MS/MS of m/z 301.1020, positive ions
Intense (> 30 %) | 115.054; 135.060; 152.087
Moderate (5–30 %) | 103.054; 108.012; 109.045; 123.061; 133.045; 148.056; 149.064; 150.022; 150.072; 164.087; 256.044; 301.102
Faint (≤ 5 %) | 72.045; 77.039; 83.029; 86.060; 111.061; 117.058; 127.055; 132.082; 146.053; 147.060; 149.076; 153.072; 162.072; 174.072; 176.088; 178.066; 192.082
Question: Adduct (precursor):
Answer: [M+H]+
Question: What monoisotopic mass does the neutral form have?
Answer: 300.0944
Question: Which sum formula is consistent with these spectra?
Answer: C13H17FN2O3S
Question: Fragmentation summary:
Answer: 164.087 C10H11FN+, 152.087 C9H11FN+, 150.072 C9H9FN+, 135.060 C4H11N2OS+, 133.045 C9H6F+, 115.054 C9H7+, 109.045 C7H6F+, 108.012 C2H6NO2S+
Question: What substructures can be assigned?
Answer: amide, sulfonamide, benzene ring, aryl fluoride
Question: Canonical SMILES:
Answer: CN(C)S(=O)(=O)CC(=O)NC1CC1c1cccc(F)c1
Question: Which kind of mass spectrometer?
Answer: Bruker timsTOF Pro 2
Question: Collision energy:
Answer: 20/40/60 eV combined
Question: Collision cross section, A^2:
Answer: 165.1
